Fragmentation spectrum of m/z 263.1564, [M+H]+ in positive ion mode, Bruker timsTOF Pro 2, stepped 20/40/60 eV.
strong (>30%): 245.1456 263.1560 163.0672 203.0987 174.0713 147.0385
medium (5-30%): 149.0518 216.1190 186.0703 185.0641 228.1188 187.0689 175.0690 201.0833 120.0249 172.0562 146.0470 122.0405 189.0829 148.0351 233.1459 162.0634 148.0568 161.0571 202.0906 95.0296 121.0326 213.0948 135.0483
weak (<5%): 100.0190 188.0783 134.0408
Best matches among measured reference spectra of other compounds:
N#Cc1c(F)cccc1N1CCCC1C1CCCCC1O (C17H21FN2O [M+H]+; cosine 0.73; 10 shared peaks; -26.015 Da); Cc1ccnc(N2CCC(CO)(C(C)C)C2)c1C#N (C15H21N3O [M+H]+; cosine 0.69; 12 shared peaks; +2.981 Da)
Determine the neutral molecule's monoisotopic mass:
262.1481
Provide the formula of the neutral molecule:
C15H19FN2O
What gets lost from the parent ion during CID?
H2O (water) to 245.1456
Rings/DBs:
7
Structure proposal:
CC(C)C1(CO)CCN(c2ccc(F)cc2C#N)C1
